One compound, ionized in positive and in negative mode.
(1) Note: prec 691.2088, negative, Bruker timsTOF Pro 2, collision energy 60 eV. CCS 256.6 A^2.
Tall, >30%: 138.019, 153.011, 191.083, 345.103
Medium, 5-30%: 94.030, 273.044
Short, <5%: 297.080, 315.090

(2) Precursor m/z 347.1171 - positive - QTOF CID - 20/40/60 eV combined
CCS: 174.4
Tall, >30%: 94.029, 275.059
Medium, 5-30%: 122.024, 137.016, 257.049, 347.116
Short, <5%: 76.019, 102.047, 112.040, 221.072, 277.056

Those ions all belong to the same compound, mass 346.1080 from 691.2088 as [2M-H]-, 346.1098 from 347.1171 as [M+H]+.
What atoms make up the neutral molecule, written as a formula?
C18H19ClN2O3
Fragment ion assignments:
from the [M+H]+ precursor, 275.059 C14H12ClN2O2+, 257.049 C14H10ClN2O+, 137.016 C8H6Cl+, 122.024 C6H4NO2+, 94.029 C5H4NO+
SMILES:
CC1(C)COC(c2cccc(Cl)c2)CN1C(=O)c1cc(O)ccn1
